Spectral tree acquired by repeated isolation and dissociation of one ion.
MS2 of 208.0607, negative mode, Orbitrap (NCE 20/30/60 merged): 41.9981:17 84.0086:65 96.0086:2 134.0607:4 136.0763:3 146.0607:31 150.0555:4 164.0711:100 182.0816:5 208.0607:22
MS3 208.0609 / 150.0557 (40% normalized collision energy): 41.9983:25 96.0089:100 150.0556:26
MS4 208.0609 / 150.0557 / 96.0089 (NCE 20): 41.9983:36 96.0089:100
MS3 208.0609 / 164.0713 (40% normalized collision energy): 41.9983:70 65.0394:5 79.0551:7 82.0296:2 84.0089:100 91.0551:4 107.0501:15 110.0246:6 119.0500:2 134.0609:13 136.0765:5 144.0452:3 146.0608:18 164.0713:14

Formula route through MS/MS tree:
C10H10NO4-, minus C2H2O2 gives C8H8NO2-, minus C4H6 gives C4H2NO2-
C10H10NO4-, minus CO2 gives C9H10NO2-
Q: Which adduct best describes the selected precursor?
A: [M-H]-
Q: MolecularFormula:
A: C10H11NO4
Q: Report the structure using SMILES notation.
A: O=C(O)CN1C(=O)C2CC=CCC2C1=O
